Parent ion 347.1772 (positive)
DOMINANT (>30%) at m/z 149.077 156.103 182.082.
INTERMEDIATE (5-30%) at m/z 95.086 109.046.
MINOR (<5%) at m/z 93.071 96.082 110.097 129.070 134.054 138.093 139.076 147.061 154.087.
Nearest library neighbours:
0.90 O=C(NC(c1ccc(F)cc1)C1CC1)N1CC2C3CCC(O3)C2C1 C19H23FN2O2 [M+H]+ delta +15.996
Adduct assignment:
[M+H]+
What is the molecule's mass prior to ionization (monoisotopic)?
346.1693
Candidate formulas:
C19H23FN2O3 (+1.9 ppm), C14H27ClN6S (-2.1 ppm), C11H27FN4O5S (+3.8 ppm), C19H26N2O2S (-4.6 ppm); 57 CHNOPSFCl formulas within 10 ppm
Which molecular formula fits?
C19H23FN2O3
MS2 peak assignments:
182.082 C9H12NO3+, 156.103 C8H14NO2+, 154.087 C8H12NO2+, 149.077 C10H10F+, 109.046 C7H6F+, 95.086 C7H11+
SMILES:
c1(F)ccc2c(c1)CCCC2NC(=O)N1CCC2(CCOC2=O)CC1
Instrument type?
Bruker timsTOF Pro 2
Which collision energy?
40 eV
CCS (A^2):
180.2
